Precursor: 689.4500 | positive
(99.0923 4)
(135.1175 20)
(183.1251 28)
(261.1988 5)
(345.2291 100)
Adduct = [2M+H]+
Formula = C19H28N4O2
Groups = amide, tertiary amine, piperazine
Smiles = C1CN(Cc2noc(C)n2)CCN1C(=O)C1C2CC3CC(C2)CC1C3
Instrument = Bruker timsTOF Pro 2
Collision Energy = stepped 20/40/60 eV
Ccs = 267.4
